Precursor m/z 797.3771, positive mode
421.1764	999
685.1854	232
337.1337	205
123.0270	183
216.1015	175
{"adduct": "[2M+H]+", "neutral_mass": "398.1842", "formula": "C22H26N2O5", "fragments": "216.1015 C13H14NO2+", "smiles": "C1COCCC1C(=O)NC(C)C(=O)Nc1ccc(Oc2ccccc2OC)cc1", "name": "N-[4-(2-methoxyphenoxy)phenyl]-2-[(oxan-4-yl)formamido]propanamide", "instrument": "Bruker timsTOF Pro 2", "collision_energy": "60 eV", "ccs": "274.0"}
